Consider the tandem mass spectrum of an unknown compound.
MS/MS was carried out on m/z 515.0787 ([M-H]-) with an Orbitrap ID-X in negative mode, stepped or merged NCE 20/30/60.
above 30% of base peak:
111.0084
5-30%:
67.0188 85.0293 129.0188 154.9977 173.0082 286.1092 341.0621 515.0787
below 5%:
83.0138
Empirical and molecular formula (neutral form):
C20H23BCl2N2O9
Class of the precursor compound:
Benzene and substituted derivatives / Benzoic acids and derivatives
In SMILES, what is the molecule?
Clc1ccc(Cl)cc1C(=O)NCC(=O)NC(CC(C)C)B1OC(=O)C(CC(=O)O)(CC(=O)O)O1
Chemical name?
Ixazomib
